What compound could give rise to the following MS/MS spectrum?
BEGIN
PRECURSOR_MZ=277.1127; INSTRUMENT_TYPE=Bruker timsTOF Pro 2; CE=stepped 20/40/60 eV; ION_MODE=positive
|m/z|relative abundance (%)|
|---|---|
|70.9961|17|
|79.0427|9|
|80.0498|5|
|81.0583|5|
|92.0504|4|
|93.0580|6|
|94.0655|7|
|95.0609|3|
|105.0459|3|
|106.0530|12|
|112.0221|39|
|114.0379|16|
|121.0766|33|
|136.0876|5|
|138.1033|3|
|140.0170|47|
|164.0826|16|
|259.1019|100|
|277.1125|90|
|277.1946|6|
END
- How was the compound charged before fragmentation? [M+H]+
- Molecular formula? C13H16N4OS
- Putative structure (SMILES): Cc1nc(C)c(C(=O)Nc2ccc(N(C)C)cn2)s1
